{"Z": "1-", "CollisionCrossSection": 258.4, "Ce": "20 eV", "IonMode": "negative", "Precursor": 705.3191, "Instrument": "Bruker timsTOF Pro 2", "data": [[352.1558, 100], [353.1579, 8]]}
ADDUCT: [2M-H]-
FORMULA: C21H23NO4
FRAGMENTS: 352.1558 C21H22NO4-
